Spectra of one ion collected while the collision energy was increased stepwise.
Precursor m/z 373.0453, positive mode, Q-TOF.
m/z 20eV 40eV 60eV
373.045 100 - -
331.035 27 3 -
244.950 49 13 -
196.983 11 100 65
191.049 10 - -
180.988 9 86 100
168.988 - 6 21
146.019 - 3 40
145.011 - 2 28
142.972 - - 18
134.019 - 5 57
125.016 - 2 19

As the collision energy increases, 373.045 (C15H18ClN2O3S2+) gives way to 180.988 (C9H6ClS+) as the dominant ion.
{"adduct": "[M+H]+", "fragments": "331.035 C13H16ClN2O2S2+, 244.950 C9H6ClO2S2+, 180.988 C9H6ClS+, 168.988 C8H6ClS+, 146.019 C9H6S+, 145.011 C9H5S+, 125.016 C7H6Cl+", "formula": "C15H17ClN2O3S2", "smiles": "CC(=O)N1CCC(NS(=O)(=O)c2c(C)sc3ccc(Cl)cc23)C1"}
